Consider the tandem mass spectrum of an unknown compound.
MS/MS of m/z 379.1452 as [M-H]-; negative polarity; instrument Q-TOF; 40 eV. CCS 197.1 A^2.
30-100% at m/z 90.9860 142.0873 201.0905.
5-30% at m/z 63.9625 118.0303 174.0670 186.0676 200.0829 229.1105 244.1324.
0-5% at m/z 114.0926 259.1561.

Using [M-H]-, the arithmetic 379.1452 + 1.0073 gives 380.1525 Da for M.
Note: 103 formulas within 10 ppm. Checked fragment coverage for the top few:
C16H22FN6O2P -0.3 ppm, 97%
C17H24N4O4S +1.7 ppm, 100%
C15H29N2O5PS -2.6 ppm, 100%
C16H29ClN2O4S -3.1 ppm, 89%
C15H26FN2O6P +3.2 ppm, 97%
Tie-break: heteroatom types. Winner C17H24N4O4S (+1.7 ppm, RDBE 8); runner-up C15H29N2O5PS needs more element kinds.
Subformula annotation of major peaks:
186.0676 C10H8N3O-, loss of C7H15NO3S
174.0670 C9H8N3O-, loss of C8H15NO3S
90.9860 C2H3O2S-, loss of C15H20N4O2
63.9625 O2S-, loss of C17H23N4O2
Putative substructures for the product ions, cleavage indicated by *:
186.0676 *c1nnc(-c2ccc(OC)cc2)n1C
90.9860 *C(C)S(*)(=O)=O
Candidate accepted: COc1ccc(-c2nnc(S(=O)(=O)C(C)C(=O)NC(C)(C)C)n2C)cc1, C17H24N4O4S.
Isomeric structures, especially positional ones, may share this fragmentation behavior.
